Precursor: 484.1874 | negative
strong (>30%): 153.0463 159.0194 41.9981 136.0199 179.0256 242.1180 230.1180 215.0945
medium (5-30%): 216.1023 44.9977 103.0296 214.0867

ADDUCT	[M+HCOO]-
FORMULA	C24H26FN3O4
DIAGNOSTIC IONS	41.9981 = cyanate
RDBE	13
GROUPS	amide, urea, benzene ring, aryl fluoride
SMILES	CC1c2cc3c(cc2C2(CCCC2)CN1C(=O)Nc1ccc(F)c(C(N)=O)c1)OCCO3
INSTRUMENT	Orbitrap ID-X
COLLISION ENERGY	NCE 60%
